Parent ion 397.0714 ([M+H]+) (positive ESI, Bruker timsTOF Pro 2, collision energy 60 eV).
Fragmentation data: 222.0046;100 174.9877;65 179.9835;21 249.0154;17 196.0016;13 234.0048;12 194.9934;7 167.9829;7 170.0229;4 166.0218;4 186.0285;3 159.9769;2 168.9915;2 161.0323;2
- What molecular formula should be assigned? C14H16ClF3N4O2S
- Structure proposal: N(Cc1nnc2c(Cl)cc(C(F)(F)F)cn12)S(=O)(=O)CCC1CCC1
